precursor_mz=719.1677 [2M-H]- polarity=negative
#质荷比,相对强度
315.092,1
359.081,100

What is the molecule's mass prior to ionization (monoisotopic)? 360.0877
Give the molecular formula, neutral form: C18H17ClN2O4
Product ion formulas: 359.081 C18H16ClN2O4-
Instrument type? Bruker timsTOF Pro 2
Energy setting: 20 eV
Collision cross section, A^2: 257.7
